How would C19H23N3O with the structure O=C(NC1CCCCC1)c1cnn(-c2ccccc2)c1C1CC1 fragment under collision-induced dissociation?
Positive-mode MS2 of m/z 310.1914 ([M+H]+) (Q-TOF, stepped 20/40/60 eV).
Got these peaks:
Mass | 310.1920 | 211.0875 | 228.1138 | 185.1081 | 183.0802 | 144.0815 | 168.0708 | 143.0718 | 169.0767 | 182.0832 | 156.0794 | 157.0776 | 195.0567 | 130.0663 | 117.0600
intensity | 100 | 38 | 38 | 23 | 16 | 8 | 6 | 6 | 5 | 5 | 5 | 5 | 5 | 5 | 3
annotation | C19H24N3O+ | C13H11N2O+ | C13H14N3O+ | C12H13N2+ | - | - | C11H8N2+ | - | C11H9N2+ | C12H10N2+ | - | C10H9N2+ | C12H7N2O+ | - | -
CCS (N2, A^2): 179.6
